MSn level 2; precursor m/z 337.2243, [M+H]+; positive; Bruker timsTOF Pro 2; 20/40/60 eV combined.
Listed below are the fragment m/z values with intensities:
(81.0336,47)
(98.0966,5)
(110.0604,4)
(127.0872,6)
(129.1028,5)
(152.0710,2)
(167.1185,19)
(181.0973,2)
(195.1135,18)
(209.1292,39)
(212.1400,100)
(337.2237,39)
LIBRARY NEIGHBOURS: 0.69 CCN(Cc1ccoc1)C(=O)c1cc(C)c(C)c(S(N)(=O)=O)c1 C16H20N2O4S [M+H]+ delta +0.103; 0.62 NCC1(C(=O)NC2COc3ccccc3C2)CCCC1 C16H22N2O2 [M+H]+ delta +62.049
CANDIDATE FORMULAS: C17H28N4O3 (+2.6 ppm), C16H33ClN2O3 (-2.8 ppm), C16H32O7 (+6.6 ppm), C15H27F3N4O (+9.9 ppm); 18 CHNOPSFCl formulas within 10 ppm
FORMULA: C17H28N4O3
SMILES: c1cocc1CN(CC)C(=O)NCCCN1CCCC(C(N)=O)C1
